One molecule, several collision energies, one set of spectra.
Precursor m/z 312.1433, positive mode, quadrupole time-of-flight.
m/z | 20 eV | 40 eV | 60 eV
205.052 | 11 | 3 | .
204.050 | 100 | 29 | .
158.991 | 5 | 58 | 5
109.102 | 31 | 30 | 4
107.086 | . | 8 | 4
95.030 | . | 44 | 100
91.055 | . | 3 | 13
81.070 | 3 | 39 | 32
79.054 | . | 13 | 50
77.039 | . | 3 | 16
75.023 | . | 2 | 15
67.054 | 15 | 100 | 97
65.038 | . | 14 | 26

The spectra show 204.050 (C8H11FNO2S+) as the strongest signal at low energy, with 95.030 (C6H4F+) taking its place at high energy.
The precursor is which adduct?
[M+H]+
From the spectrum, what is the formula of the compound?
C16H22FNO2S
Output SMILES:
O=S(=O)(CCNC1(C2CCC2)CCC1)c1ccc(F)cc1
